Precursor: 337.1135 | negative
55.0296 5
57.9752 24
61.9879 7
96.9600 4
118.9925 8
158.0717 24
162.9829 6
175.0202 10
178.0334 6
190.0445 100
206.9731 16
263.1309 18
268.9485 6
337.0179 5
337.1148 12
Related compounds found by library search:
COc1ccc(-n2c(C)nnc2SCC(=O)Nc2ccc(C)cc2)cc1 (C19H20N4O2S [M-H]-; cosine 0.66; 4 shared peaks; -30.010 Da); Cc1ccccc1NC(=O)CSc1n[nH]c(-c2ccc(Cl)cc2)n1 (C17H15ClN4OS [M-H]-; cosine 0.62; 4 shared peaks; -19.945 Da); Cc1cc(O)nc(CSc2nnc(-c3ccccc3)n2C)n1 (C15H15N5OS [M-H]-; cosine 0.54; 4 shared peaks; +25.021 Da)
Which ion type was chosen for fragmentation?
[M-H]-
Formula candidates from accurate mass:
C18H18N4OS (+1.9 ppm), C15H16F6N2 (-2.9 ppm), C14H26O5S2 (-4.1 ppm); 35 CHNOPSFCl formulas within 5 ppm
Give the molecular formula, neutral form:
C18H18N4OS
Peak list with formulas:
190.0445 C9H8N3S-; 178.0334 C9H8NOS-; 158.0717 C9H8N3-; 57.9752 CNS-
Enter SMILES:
Cc1ccc(NC(=O)CSc2nnc(-c3ccccc3)n2C)cc1
Which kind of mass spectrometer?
Orbitrap ID-X
CE:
NCE 20/30/60 merged
